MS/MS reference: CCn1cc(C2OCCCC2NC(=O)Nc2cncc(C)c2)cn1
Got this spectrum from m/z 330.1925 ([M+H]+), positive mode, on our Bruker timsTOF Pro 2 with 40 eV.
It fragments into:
abundant [30-100%]	109.077 [C6H9N2+] 135.056 [C7H7N2O+] 179.119 [C10H15N2O+]
less abundant [5-30%]	83.049 [C5H7O+] 97.077 [C5H9N2+] 123.092 [C7H11N2+] 151.087 [C8H11N2O+] 196.145 [C10H18N3O+]
low abundance [0-5%]	81.045 [C4H5N2+] 82.066 [C5H8N+] 100.077 [C5H10NO+] 123.056 [C6H7N2O+] 149.108 [C9H13N2+] 161.109 [C10H13N2+] 178.134 [C10H16N3+]
Collision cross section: 179.2
